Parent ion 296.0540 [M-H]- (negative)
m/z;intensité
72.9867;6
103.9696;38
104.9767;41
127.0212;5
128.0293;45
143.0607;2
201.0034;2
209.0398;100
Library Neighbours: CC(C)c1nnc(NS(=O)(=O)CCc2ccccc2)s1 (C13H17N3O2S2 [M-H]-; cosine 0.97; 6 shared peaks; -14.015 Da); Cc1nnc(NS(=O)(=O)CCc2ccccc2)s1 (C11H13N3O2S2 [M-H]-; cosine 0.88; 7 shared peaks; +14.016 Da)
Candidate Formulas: C6H14F3N3O5S (+2.2 ppm), C12H15N3O2S2 (+2.4 ppm), C7H16ClN7S2 (+5.3 ppm), C11H11N3O7 (+5.3 ppm); 52 CHNOPSFCl formulas within 10 ppm
Formula: C12H15N3O2S2
Fragments: 128.0293 C4H6N3S-
Smiles: n1nc(NS(=O)(=O)CCc2ccccc2)sc1CC
Instrument: Bruker timsTOF Pro 2
Collision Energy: 40 eV
Ccs: 169.7
